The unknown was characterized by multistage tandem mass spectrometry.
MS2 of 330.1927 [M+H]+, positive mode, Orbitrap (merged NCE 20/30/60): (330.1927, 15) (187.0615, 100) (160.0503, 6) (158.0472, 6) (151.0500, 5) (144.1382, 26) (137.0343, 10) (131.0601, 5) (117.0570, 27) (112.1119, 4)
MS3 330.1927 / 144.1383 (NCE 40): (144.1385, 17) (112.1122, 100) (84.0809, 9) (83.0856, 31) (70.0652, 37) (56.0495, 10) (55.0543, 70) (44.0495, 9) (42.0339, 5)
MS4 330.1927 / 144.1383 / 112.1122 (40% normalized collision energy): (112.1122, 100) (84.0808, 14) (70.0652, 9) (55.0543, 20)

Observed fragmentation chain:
C17H24N5O2+, minus C9H6N4O gives C8H18NO+, minus CH4O gives C7H14N+
{"formula": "C17H23N5O2", "smiles": "COCC1(C)CCN(C(=O)Nc2ccc(-n3cccn3)nc2)CC1"}
